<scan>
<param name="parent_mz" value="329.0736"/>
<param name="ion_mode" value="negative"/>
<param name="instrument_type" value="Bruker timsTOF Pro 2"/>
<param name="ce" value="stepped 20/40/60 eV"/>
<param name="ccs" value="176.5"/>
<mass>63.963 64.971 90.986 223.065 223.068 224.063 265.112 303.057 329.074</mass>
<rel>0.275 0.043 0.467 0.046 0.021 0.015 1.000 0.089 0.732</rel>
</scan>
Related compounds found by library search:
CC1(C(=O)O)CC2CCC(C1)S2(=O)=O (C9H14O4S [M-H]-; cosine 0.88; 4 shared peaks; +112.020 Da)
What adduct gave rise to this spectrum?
[M-H]-
Possible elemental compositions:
C14H19ClN2O3S (+1.2 ppm), C15H14F4N2S (-1.5 ppm), C12H18N4O3S2 (-3.5 ppm), C10H18ClF2N4O2P (-4.6 ppm), C15H11F5N2O (+5.2 ppm); 85 CHNOPSFCl formulas within 10 ppm
Molecular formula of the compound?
C14H19ClN2O3S
Formula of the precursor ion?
C14H18ClN2O3S-
Which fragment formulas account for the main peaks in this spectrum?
265.112 C14H18ClN2O-; 90.986 C2H3O2S-; 63.963 O2S-
Neutral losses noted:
O2S (sulfur dioxide) to 265.112
Which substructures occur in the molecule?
amide; sulfone; tertiary amine; benzene ring; aryl chloride
Molecular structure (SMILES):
O=C(CN1CCCS(=O)(=O)CC1)NCc1ccc(Cl)cc1
Chemical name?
N-[(4-chlorophenyl)methyl]-2-(1,1-dioxo-1lambda6,4-thiazepan-4-yl)acetamide
